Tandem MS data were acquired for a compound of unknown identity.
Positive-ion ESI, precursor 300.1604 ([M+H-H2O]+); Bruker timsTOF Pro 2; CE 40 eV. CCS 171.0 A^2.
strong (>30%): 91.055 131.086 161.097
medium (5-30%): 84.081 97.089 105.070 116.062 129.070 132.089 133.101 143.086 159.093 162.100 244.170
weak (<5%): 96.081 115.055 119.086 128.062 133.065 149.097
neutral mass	317.1627
precursor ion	C18H22NO3+
fragments	244.170 C16H22NO+; 161.097 C11H13O+; 133.101 C10H13+; 131.086 C10H11+; 129.070 C10H9+; 105.070 C8H9+; 91.055 C7H7+; 84.081 C5H10N+
diagnostic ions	91.055 = benzyl/tropylium
formula	C18H23NO4
rdbe	8
groups	carboxylic acid; amide; benzene ring; morpholine
smiles	O=C(O)CC1CN(C(=O)C2(Cc3ccccc3)CCC2)CCO1
